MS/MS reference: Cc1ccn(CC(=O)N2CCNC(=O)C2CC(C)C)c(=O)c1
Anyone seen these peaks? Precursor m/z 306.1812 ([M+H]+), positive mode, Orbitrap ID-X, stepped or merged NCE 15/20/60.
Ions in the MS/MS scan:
  (94.065 | 480) <C6H8N+>
  (110.060 | 93) <C6H8NO+>
  (122.060 | 273) <C7H8NO+>
  (140.071 | 77) <C7H10NO2+>
  (150.055 | 1000) <C8H8NO2+>
